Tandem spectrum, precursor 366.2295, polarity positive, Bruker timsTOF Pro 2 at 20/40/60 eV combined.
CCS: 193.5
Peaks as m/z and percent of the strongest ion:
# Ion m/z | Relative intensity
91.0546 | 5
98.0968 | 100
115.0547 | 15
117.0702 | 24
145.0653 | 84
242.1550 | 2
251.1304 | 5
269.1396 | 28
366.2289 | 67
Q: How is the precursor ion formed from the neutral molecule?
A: [M+H]+
Q: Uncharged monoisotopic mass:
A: 365.2216
Q: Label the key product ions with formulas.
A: 269.1396 C15H17N4O+; 251.1304 C15H15N4+; 145.0653 C10H9O+; 117.0702 C9H9+; 115.0547 C9H7+; 98.0968 C6H12N+; 91.0546 C7H7+
Q: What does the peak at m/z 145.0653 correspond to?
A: C10H9O+
Q: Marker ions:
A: 91.0546 = benzyl/tropylium
Q: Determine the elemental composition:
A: C21H27N5O
Q: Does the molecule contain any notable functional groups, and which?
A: amide; secondary amine; aniline nitrogen; benzene ring; pyrimidine
Q: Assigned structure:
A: Nc1ccnc(CN(C(=O)c2ccc3c(c2)CCC3)C2CCCNCC2)n1
